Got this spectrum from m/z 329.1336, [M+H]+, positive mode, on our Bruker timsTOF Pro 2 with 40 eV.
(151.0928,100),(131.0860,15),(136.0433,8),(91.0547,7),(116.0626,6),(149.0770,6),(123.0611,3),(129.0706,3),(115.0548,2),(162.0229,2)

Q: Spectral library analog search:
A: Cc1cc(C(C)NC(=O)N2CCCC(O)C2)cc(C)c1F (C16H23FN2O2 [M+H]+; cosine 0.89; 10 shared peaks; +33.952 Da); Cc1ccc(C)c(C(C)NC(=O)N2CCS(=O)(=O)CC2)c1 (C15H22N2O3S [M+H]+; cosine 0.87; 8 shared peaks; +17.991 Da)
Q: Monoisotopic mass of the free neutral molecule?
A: 328.1257
Q: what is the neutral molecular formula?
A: C15H21FN2O3S
Q: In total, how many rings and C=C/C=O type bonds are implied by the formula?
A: 6
Q: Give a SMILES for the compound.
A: Cc1cc(C(C)NC(=O)N2CCS(=O)(=O)CC2)cc(C)c1F
Q: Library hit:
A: N-[1-(4-fluoro-3,5-dimethylphenyl)ethyl]-1,1-dioxo-1lambda6-thiomorpholine-4-carboxamide
